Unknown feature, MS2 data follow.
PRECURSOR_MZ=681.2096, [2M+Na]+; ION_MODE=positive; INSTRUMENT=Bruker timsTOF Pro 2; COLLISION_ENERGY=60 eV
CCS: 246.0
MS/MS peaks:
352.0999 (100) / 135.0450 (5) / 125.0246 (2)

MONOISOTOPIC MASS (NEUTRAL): 329.1097. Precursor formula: C30H40F2N2NaO8S2+. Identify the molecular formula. C15H20FNO4S. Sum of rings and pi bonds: 6. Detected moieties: sulfonamide, benzene ring. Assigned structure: O=S(=O)(CC1CCCC1CF)NCc1ccc2c(c1)OCO2.
